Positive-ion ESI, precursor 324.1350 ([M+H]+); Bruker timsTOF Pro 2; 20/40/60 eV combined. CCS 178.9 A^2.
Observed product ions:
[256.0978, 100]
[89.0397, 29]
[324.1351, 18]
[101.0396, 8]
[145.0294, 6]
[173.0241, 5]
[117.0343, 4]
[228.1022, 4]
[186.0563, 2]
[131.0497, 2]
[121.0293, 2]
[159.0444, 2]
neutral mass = 323.1270
precursor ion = C18H18N3O3+
fragments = 256.0978 C15H14NO3+; 173.0241 C10H5O3+; 145.0294 C9H5O2+; 117.0343 C8H5O+; 101.0396 C8H5+
formula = C18H17N3O3
smiles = O=C(c1cc(=O)c2ccccc2o1)N1CCCC1Cn1cccn1
